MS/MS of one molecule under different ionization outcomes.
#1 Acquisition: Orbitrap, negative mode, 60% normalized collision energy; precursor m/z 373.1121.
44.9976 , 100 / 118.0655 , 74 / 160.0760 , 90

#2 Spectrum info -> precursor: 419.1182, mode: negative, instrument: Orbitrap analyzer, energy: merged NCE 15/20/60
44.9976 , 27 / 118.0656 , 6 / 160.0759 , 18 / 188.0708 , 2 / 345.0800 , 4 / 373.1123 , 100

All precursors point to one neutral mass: 374.1194 from 373.1121 as [M-H]-, 374.1200 from 419.1182 as [M+HCOO]-.
{"formula": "C20H20ClFN2O2", "name": "N-[(3-CHLORO-4-FLUOROPHENYL)METHYL]-1-(4-ACETAMIDOPHENYL)CYCLOBUTANE-1-CARBOXAMIDE", "smiles": "c1cc(C2(C(=O)NCc3ccc(F)c(Cl)c3)CCC2)ccc1NC(C)=O"}
